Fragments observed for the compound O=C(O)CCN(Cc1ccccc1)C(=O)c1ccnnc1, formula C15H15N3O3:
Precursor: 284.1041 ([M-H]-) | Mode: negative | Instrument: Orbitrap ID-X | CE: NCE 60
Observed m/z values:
Major (over 30%): [80.0500]
Moderate (5 to 30%): [52.0187 [C3H2N-]	147.0431 [C7H5N3O-]	107.0610	78.0343	105.0452	41.9981 [CNO-]	118.0405 [C6H4N3-]]
